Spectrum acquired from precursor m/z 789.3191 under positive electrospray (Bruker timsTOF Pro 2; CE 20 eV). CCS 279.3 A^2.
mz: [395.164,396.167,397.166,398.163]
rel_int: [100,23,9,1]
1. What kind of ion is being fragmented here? [2M+H]+
2. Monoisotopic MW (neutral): 394.1562
3. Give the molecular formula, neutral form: C19H26N2O5S
4. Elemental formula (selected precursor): C38H53N4O10S2+
